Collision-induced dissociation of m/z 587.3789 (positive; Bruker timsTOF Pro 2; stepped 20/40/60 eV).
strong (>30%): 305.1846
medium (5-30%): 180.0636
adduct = [2M+Na]+
formula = C15H26N2O3
fragments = 305.1846 C15H26N2NaO3+; 180.0636 C7H11NNaO3+
name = 2-{[(4-cyclopropylpiperidine-1-carbonyl)amino]methyl}-3-methylbutanoic acid
smiles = CC(C)C(CNC(=O)N1CCC(C2CC2)CC1)C(=O)O
